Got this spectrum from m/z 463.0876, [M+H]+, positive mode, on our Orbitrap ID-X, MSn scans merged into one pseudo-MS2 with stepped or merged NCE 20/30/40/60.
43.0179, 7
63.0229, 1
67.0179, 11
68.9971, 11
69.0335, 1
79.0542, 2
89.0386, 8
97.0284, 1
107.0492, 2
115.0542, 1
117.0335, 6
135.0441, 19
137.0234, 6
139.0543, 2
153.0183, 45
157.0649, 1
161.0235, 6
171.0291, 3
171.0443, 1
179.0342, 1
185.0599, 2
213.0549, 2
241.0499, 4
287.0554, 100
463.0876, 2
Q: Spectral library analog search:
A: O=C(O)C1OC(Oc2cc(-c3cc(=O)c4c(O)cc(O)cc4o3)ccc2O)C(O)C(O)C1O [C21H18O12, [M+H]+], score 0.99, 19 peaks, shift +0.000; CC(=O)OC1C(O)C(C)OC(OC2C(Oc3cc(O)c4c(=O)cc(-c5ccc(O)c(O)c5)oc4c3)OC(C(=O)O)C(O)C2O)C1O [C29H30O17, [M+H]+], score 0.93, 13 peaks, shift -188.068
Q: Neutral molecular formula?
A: C21H18O12
Q: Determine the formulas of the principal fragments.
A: 287.0554 C15H11O6+; 153.0183 C7H5O4+; 135.0441 C8H7O2+
Q: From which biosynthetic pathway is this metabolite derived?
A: Shikimates and Phenylpropanoids > Flavonoids
Q: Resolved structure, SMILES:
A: O=C(O)C1OC(Oc2cc(O)c3c(=O)cc(-c4ccc(O)c(O)c4)oc3c2)C(O)C(O)C1O
Q: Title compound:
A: Luteolin-7-glucuronide
